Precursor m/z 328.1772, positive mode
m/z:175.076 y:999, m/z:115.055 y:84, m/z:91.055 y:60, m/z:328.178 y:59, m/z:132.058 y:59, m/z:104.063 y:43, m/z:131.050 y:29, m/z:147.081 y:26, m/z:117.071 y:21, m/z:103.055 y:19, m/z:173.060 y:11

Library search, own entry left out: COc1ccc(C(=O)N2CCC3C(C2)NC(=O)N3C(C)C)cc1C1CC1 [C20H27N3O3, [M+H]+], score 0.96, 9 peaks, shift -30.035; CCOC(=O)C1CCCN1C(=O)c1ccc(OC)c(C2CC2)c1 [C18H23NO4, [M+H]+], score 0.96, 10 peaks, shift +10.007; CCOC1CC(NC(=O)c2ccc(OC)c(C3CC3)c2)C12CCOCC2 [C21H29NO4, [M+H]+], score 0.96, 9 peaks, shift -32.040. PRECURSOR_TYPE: [M+H]+. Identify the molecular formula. C17H21N5O2. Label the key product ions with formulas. 175.076 C11H11O2+; 115.055 C9H7+; 104.063 C8H8+; 91.055 C7H7+. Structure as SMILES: COc1ccc(C(=O)N2CCCC(c3nnn[nH]3)C2)cc1C1CC1. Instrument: Bruker timsTOF Pro 2. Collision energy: 20/40/60 eV combined. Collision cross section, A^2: 181.7.
